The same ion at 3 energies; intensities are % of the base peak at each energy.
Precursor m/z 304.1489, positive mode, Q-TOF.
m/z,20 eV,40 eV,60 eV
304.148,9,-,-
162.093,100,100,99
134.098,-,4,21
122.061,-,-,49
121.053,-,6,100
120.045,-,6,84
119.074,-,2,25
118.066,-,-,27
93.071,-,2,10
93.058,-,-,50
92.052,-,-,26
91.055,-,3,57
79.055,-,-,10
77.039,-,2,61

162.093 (C10H12NO+) is most intense at low collision energy but is overtaken by 121.053 (C7H7NO+) at high collision energy.
{"adduct": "[M+H]+", "fragments": "162.093 C10H12NO+; 134.098 C9H12N+; 122.061 C7H8NO+; 121.053 C7H7NO+; 120.045 C7H6NO+; 119.074 C8H9N+; 118.066 C8H8N+; 93.058 C6H7N+", "formula": "C16H21N3OS", "smiles": "CCc1nc(NC(=O)c2cc(C)n(C3CC3)c2C)sc1C"}
